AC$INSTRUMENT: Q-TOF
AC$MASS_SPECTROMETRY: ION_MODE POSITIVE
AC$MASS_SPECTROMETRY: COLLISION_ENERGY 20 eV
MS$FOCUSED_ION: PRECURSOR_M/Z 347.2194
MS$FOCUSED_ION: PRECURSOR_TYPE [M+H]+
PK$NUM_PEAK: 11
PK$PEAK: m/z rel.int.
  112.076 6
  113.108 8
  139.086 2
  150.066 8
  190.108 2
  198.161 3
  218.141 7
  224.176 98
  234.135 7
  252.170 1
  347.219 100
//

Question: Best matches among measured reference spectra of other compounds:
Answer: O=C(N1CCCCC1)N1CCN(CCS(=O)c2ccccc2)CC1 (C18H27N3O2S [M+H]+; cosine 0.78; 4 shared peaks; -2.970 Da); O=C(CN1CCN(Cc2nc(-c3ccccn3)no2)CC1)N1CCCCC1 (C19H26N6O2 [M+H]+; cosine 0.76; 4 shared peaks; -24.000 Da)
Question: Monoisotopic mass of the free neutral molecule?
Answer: 346.2117
Question: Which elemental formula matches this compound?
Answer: C17H26N6O2
Question: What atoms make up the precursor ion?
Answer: C17H27N6O2+
Question: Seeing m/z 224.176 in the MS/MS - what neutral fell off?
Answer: C5H5N3O
Question: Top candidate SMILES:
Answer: CC(C(=O)Nc1ncccn1)N1CCN(C(=O)N2CCCCC2)CC1
